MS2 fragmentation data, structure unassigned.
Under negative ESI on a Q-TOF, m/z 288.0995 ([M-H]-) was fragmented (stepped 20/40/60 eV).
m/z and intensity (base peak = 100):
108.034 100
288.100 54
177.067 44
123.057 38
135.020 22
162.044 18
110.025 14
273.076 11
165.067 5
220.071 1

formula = C14H15N3O4
smiles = COc1ccc(NC(=O)CCNC(=O)c2ccoc2)cn1
name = 3-[(furan-3-yl)formamido]-N-(6-methoxypyridin-3-yl)propanamide
